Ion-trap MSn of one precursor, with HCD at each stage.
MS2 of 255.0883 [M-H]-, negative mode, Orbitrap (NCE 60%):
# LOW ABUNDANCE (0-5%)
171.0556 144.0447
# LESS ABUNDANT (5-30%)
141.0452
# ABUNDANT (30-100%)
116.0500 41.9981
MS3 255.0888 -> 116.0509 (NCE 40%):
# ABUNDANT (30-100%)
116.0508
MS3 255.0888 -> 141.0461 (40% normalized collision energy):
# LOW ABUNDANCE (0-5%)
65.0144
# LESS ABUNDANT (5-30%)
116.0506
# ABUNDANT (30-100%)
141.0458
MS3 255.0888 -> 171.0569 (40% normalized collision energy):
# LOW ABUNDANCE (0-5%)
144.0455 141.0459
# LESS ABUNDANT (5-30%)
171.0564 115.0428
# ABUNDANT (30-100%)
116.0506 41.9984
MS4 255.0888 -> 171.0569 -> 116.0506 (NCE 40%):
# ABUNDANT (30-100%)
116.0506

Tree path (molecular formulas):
C13H11N4O2- -(C5H5N3O2)-> C8H6N-
C13H11N4O2- -(C4H6N2O2)-> C9H5N2-
C13H11N4O2- -(C3H4N2O)-> C10H7N2O- -(C2HNO)-> C8H6N-
Formula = C13H12N4O2
Smiles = Cc1noc(CNC(=O)c2cc3ccccc3[nH]2)n1
